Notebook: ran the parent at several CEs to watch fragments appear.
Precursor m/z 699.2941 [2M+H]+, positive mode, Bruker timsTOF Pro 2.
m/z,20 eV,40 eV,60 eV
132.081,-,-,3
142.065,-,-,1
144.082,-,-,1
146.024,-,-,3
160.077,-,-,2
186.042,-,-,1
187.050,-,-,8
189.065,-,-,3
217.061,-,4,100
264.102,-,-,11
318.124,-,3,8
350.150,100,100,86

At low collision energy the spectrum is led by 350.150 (C20H20N3O3+); at high energy, 217.061 (C11H9N2O3+) takes over.
Question: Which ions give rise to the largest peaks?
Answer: 350.150 C20H20N3O3+; 217.061 C11H9N2O3+
Question: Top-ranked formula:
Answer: C20H19N3O3
Question: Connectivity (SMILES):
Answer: COCc1nnc(-c2cccc(C(=O)N3CCc4ccc(C)cc43)c2)o1
